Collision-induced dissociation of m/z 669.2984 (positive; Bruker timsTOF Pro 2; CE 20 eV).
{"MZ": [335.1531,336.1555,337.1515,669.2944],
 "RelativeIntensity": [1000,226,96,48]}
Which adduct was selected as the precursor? [2M+H]+
Exact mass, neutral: 334.1448
What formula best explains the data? C18H23ClN2O2
What's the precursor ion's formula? C36H47Cl2N4O4+
